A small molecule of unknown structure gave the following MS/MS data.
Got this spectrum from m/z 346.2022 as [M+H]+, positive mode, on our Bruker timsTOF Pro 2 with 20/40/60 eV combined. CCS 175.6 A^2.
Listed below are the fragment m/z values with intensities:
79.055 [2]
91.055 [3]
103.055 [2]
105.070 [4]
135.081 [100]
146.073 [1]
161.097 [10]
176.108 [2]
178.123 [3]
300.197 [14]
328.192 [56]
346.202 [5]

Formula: C20H27NO4
Groups: carboxylic acid, amide, methoxy, benzene ring
Smiles: C1CCCN(C(=O)CC2(C(=O)O)CCCCC2)c2cc(OC)ccc21
